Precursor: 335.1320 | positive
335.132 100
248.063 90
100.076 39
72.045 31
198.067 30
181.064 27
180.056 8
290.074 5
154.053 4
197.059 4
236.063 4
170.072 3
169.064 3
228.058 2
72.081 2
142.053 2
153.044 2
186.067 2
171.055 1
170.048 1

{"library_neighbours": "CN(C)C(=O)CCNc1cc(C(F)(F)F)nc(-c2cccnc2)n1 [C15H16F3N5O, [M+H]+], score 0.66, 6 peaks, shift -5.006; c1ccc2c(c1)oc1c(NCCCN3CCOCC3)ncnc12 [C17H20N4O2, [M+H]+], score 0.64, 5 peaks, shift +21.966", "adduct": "[M+H]+", "formula": "C16H16F2N4O2", "fragments": "290.074 C14H10F2N3O2+, 248.063 C12H8F2N3O+, 236.063 C11H8F2N3O+, 198.067 C11H8N3O+, 170.072 C10H8N3+, 154.053 C10H6N2+, 100.076 C5H10NO+, 72.045 C3H6NO+", "groups": "amide; nitrile; benzene ring; pyridine", "smiles": "CN(C)C(=O)CCNc1c(C#N)cnc2ccc(OC(F)F)cc12", "instrument": "Bruker timsTOF Pro 2", "collision_energy": "stepped 20/40/60 eV", "ccs": "176.8"}
